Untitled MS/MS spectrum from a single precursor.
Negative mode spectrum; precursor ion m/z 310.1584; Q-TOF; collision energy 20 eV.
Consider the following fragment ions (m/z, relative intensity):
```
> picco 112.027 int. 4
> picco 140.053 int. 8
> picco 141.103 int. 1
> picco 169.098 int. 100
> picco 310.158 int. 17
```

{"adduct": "[M-H]-", "neutral_mass": "311.1667", "precursor_ion": "C15H24N3O2S-", "fragments": "169.098 C8H13N2O2-, 140.053 C7H10NS-, 112.027 C4H4N2O2-", "formula": "C15H25N3O2S", "rdbe": "5", "groups": "amide, thiazole", "smiles": "CNC(=O)C(CC(C)C)NC(=O)c1cnc(C(C)(C)C)s1", "name": "2-[(2-tert-butyl-1,3-thiazol-5-yl)formamido]-N,4-dimethylpentanamide"}
